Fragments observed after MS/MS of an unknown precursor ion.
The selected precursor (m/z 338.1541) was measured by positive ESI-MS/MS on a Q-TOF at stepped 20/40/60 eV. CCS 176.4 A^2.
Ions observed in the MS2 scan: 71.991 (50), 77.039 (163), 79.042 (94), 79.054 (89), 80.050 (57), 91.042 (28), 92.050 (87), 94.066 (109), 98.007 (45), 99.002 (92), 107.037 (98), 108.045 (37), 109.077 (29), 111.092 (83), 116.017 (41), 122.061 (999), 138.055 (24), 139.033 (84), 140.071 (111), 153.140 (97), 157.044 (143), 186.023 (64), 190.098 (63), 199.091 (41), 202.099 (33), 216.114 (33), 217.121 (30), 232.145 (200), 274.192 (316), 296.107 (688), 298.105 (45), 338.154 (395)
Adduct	[M+H]+
Neutral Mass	337.1460
Precursor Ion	C16H24N3O3S+
Fragments	296.107 C13H18N3O3S+, 157.044 C6H9N2OS+, 122.061 C7H8NO+, 94.066 C6H8N+, 77.039 C6H5+
Neutral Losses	C3H6 (propene) to 296.107
Formula	C16H23N3O3S
Rdbe	7
Groups	methoxy, pyridine, imidazole
Smiles	COc1cccc(CS(=O)(=O)c2ncc(C(C)C)n2C(C)C)n1
